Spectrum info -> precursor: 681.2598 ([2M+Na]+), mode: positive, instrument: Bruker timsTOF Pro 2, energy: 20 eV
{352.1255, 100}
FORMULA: C15H18F3N3O2
